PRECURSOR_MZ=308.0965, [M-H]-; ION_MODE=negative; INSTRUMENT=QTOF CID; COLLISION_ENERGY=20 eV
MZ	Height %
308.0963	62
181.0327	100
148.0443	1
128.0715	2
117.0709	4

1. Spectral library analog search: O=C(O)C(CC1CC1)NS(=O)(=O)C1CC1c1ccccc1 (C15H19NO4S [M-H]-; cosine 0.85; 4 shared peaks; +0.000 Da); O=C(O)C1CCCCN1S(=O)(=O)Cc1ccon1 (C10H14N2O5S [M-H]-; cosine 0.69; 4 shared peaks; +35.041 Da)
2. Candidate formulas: C15H19NO4S (+1.0 ppm), C7H19Cl2F2N7 (-3.0 ppm), C14H22Cl2FNO (-8.0 ppm); 43 CHNOPSFCl formulas within 10 ppm
3. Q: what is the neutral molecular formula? C15H19NO4S
4. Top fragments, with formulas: 181.0327 C9H9O2S-, 117.0709 C9H9-
5. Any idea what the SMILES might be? CC1CCC(C(=O)O)N1S(=O)(=O)C1CC1c1ccccc1
